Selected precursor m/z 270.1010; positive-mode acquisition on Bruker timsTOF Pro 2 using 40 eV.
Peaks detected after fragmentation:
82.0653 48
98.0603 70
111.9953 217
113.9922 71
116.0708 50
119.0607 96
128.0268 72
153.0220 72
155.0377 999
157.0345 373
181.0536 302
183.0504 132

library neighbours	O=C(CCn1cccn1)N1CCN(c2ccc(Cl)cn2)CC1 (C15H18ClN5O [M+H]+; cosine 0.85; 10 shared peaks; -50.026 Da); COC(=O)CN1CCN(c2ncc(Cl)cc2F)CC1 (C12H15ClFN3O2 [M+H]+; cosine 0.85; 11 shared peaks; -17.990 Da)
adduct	[M+H]+
formula	C12H16ClN3O2
precursor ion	C12H17ClN3O2+
smiles	O=C(O)CCN1CCN(c2ccc(Cl)cn2)CC1
